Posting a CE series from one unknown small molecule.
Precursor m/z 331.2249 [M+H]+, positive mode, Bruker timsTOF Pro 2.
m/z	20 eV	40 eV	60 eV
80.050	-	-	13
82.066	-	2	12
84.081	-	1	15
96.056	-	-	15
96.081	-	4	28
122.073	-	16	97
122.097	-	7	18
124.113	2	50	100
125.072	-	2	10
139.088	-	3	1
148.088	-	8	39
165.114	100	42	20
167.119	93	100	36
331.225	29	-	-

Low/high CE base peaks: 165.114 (C8H13N4+) / 124.113 (C8H14N+).
Q: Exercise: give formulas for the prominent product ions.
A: 167.119 C9H15N2O+, 165.114 C8H13N4+, 148.088 C8H10N3+, 125.072 C6H9N2O+, 124.113 C8H14N+, 122.097 C8H12N+, 122.073 C6H8N3+, 96.081 C6H10N+
Q: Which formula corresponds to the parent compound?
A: C17H26N6O
Q: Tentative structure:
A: O=C(NC1CCN(C2CC2)CC1)N1CCN(c2cccnn2)CC1
Q: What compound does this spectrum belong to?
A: N-(1-cyclopropylpiperidin-4-yl)-4-(pyridazin-3-yl)piperazine-1-carboxamide
